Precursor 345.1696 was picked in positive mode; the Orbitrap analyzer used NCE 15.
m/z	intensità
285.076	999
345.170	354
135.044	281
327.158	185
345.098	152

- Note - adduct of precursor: [M+H-H2O]+
- Which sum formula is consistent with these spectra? C20H26O6
- What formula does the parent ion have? C20H25O5+
- Annotated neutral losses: H2O (water) to 327.158
- Compound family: Lipids and lipid-like molecules > Prenol lipids
- Functional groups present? lactone, ketone, alcohol
- Putative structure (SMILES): C=C1C(=O)C23C(=O)OC4CCC(C)(C)C5C(O)OCC45C2CCC1C3O
- Which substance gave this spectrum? Enmein, 13-deoxy-19-hydroxy-, (19R)-
